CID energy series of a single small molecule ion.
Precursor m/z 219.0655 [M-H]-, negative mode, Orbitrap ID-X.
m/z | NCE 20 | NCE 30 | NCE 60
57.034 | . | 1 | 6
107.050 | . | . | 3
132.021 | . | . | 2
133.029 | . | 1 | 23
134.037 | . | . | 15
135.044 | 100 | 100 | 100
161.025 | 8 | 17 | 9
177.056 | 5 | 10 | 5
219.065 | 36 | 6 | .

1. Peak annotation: 177.056 C10H9O3-, 135.044 C8H7O2-, 134.037 C8H6O2-, 133.029 C8H5O2-
2. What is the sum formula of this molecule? C12H12O4
3. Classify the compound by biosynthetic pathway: Shikimates and Phenylpropanoids / Diarylheptanoids / Linear diarylheptanoids
4. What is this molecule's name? hispolon
5. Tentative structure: CC(=O)C=C(O)C=Cc1ccc(O)c(O)c1
6. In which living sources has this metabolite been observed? Inonotus hispidus, Phellinus merrillii and 2 more
